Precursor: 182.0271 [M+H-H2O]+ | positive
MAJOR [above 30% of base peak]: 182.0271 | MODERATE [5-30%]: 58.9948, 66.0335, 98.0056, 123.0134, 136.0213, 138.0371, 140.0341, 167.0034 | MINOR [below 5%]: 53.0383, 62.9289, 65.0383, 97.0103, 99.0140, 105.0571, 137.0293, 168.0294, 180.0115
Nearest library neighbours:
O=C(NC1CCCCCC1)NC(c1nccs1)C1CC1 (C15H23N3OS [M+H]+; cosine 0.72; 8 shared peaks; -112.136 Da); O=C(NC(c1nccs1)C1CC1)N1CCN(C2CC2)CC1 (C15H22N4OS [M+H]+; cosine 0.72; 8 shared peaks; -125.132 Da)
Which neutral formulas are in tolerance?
C8H9NO3S (+0.4 ppm), C6H3F2N5O (-0.9 ppm), C6H11F2NS2 (+1.5 ppm), C8H7ClFN3 (-4.3 ppm), C9H2FN5 (+4.8 ppm)
Formula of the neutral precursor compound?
C8H9NO3S
Precursor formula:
C8H8NO2S+
From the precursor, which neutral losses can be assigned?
CO2 (carbon dioxide) to 138.0371; CH2O2 (formic acid (or H2O + CO)) to 136.0213
Candidate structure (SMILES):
s1c(C(=O)O)cnc1C1CCCO1
MS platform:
Orbitrap ID-X
Which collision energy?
merged NCE 20/45/60
